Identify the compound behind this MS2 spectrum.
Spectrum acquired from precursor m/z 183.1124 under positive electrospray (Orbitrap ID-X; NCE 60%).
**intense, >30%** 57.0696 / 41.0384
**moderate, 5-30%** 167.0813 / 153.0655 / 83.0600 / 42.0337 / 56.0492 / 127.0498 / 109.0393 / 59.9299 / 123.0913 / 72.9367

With [M+H]+ as the ion type, we get M = 183.1124 - 1.0073 = 182.1051.
Even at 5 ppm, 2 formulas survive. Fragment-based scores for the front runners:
C9H14N2O2 -2.2 ppm, 94%
C4H15ClN6 +2.5 ppm, 35%
Since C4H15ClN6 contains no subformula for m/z 123.0913, and C9H14N2O2 yields C7H11N2+, the latter is preferred.
We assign C9H14N2O2, which fits the MS/MS peaks best (-2.2 ppm; RDBE = 4).
Interpretation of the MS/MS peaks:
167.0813 C8H11N2O2+, loss of CH4
153.0655 C7H9N2O2+, loss of C2H6
127.0498 C5H7N2O2+, loss of butene (C4H8)
123.0913 C7H11N2+, loss of C2H4O2
109.0393 C5H5N2O+, loss of C4H10O
83.0600 C4H7N2+, loss of C5H8O2
57.0696 C4H9+, loss of C5H6N2O2; butyl cation
41.0384 C3H5+, loss of C6H10N2O2
Formula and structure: C9H14N2O2; Cn1nc(C(C)(C)C)cc1C(=O)O
